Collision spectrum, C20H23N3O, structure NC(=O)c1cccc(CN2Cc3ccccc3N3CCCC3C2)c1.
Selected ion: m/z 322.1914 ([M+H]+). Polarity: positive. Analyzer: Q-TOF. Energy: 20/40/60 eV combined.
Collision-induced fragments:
**high (>30%)** 160.113 [C11H14N+]	322.192 [C20H24N3O+]
**mid (5-30%)** 174.128 [C12H16N+]	118.065 [C8H8N+]	172.113 [C12H14N+]	91.054 [C7H7+]	134.060 [C8H8NO+]	158.096 [C11H12N+]	157.089 [C11H11N+]	130.066 [C9H8N+]
**low (<5%)** 156.082 [C11H10N+]	131.073 [C9H9N+]	117.058 [C8H7N+]	146.096 [C10H12N+]	144.081 [C10H10N+]	106.065 [C7H8N+]
